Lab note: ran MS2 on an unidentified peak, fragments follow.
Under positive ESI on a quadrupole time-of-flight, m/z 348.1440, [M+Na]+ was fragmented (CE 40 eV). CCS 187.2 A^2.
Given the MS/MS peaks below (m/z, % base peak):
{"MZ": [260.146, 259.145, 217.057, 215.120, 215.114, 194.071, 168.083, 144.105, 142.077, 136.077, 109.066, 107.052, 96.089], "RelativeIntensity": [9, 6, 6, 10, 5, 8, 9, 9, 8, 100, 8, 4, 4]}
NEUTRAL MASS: 325.1539
FORMULA: C17H19N5O2
GROUPS: imide; benzene ring
SMILES: O=C1CC2(CCCCC2)C(=O)N1Cc1nnnn1-c1ccccc1
